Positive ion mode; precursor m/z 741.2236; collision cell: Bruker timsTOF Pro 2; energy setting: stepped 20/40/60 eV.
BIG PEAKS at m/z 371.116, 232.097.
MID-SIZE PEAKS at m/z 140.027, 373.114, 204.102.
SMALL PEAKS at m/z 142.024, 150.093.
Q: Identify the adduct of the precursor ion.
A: [2M+H]+
Q: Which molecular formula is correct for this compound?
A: C20H19ClN2O3
Q: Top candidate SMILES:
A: O=C(C1CC(=O)N(c2ccccc2Cl)C1)N1CCc2ccc(O)cc2C1
Q: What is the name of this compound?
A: 1-(2-chlorophenyl)-4-(7-hydroxy-1,2,3,4-tetrahydroisoquinoline-2-carbonyl)pyrrolidin-2-one
